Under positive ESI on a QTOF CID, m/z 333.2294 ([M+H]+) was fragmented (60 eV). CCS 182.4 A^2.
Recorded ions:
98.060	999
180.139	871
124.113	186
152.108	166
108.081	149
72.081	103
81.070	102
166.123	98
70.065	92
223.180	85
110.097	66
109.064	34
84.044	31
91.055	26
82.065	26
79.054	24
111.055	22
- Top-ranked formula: C18H28N4O2
- Structure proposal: Cc1cc(O)nc(C(C)N2CCC(CC(=O)N3CCCC3)CC2)n1
